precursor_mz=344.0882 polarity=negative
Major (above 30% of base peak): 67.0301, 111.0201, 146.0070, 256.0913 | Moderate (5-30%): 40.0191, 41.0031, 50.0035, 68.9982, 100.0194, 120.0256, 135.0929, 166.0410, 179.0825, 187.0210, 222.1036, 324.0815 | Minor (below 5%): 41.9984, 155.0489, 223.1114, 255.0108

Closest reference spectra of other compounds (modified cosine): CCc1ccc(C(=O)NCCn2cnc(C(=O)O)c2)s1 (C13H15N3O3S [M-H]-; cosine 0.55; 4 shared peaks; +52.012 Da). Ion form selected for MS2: [M-H]-. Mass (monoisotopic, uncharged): 345.0947. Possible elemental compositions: C15H10F3N7 (+1.4 ppm), C16H15N3O6 (-1.8 ppm), C17H16FN3O2S (+2.2 ppm); 37 CHNOPSFCl formulas within 5 ppm. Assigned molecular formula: C17H16FN3O2S. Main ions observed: 146.0070 C8H4NS-; 111.0201 C4H3N2O2-; 67.0301 C3H3N2-. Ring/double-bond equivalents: 11. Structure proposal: C(Sc1nc(O)cc(=O)n1C1CCCC1)c1cc(C#N)ccc1F. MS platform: Orbitrap ID-X, MSn scans merged into one pseudo-MS2. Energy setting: stepped or merged NCE 15/20/40/60.
